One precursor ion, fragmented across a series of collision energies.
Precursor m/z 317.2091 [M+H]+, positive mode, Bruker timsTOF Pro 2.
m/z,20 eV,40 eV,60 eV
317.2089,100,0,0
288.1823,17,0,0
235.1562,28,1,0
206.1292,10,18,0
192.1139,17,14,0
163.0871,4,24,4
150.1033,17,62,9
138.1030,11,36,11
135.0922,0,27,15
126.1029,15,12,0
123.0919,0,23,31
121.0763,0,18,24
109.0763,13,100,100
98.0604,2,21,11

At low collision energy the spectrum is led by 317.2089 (C16H25N6O+); at high energy, 109.0763 (C6H9N2+) takes over.
Q: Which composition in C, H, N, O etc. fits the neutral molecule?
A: C16H24N6O
Q: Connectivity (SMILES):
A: Cc1cnn(CCNC(=O)C2CNCC2c2cnn(C)c2C)c1
